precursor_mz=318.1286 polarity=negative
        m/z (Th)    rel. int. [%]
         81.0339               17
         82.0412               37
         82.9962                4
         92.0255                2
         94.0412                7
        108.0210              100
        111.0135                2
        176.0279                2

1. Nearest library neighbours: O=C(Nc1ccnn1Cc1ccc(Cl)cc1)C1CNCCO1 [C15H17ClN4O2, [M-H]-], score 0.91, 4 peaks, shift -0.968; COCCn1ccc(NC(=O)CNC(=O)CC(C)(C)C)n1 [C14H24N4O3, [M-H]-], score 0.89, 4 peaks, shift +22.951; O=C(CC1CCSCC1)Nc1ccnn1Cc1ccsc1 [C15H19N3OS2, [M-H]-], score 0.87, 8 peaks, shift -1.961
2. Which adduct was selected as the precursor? [M-H]-
3. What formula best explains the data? C16H21N3O2S
4. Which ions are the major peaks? 108.0210 C4H2N3O-; 94.0412 C4H4N3-; 82.9962 C4H3S-; 82.0412 C3H4N3-; 81.0339 C5H5O-
5. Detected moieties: amide, thiophene, pyrazole
6. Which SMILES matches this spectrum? CCC1CC(C(=O)Nc2ccnn2Cc2ccsc2)CCO1
7. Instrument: Bruker timsTOF Pro 2
8. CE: 60 eV
9. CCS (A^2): 176.9
